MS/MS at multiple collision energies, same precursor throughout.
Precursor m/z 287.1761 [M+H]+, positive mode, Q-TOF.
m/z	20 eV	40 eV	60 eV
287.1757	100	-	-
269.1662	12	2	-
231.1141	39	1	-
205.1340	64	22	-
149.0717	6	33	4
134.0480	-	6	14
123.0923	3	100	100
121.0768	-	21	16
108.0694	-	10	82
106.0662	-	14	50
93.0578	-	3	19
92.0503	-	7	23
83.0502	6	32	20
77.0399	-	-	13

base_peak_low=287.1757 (C17H23N2O2+); base_peak_high=123.0923 (C7H11N2+)
Identify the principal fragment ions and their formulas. 269.1662 C17H21N2O+, 231.1141 C13H15N2O2+, 205.1340 C12H17N2O+, 149.0717 C8H9N2O+, 123.0923 C7H11N2+, 121.0768 C7H9N2+, 106.0662 C7H8N+, 93.0578 C6H7N+. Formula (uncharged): C17H22N2O2. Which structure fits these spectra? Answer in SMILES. CC1CC1C(=O)Nc1cccc(N(C)C(=O)C2CC2C)c1.
